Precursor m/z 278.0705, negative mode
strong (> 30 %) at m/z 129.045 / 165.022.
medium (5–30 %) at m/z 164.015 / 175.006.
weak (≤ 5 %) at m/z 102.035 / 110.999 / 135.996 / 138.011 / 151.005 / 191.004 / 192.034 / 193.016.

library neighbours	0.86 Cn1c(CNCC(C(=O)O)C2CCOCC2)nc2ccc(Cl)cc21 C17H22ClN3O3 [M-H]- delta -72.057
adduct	[M-H]-
formula	C13H14ClN3O2
fragments	192.034 C9H7ClN3-; 175.006 C9H4ClN2-; 110.999 C6H4Cl-
smiles	CC(C)(O)C(=O)Nc1cnn(-c2ccc(Cl)cc2)c1
instrument	Bruker timsTOF Pro 2
collision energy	40 eV
ccs	167.2
